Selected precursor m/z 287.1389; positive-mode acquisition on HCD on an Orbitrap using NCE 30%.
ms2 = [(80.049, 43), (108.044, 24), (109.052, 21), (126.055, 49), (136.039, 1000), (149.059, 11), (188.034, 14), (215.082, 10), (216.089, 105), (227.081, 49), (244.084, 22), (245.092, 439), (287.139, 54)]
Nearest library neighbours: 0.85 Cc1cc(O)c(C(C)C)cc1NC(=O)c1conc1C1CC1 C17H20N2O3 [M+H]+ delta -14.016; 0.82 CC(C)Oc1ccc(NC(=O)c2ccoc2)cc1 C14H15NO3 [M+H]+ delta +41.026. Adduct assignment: [M+H]+. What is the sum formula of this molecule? C16H18N2O3. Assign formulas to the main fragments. 245.092 C13H13N2O3+; 216.089 C12H12N2O2+; 136.039 C7H6NO2+. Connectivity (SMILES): CC(C)Oc1ccccc1NC(=O)c1ccn(C)c(=O)c1.
